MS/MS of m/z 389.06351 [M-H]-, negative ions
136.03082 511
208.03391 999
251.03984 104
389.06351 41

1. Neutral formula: C18H16ClFN4OS
2. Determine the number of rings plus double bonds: 12
3. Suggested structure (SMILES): Cc1nc(Nc2ccc(F)cn2)sc1C(=O)NCCc1ccc(Cl)cc1
4. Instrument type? Orbitrap ID-X
5. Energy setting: 45% (normalized)
